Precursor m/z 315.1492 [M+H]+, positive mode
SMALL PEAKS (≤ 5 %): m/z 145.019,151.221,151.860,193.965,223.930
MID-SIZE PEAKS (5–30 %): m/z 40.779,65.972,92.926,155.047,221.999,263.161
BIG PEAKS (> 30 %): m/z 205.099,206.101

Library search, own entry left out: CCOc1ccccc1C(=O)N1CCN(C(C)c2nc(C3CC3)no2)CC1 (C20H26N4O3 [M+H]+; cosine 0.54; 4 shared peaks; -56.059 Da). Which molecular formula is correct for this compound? C13H22N4O3S. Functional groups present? tertiary amine; sulfonamide; piperidine. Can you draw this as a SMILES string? C1CC(CNS(C)(=O)=O)CCN1Cc1noc(C2CC2)n1. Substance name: N-({1-[(5-cyclopropyl-1,2,4-oxadiazol-3-yl)methyl]piperidin-4-yl}methyl)methanesulfonamide. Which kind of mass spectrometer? Bruker timsTOF Pro 2. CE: 20 eV. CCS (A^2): 191.9.
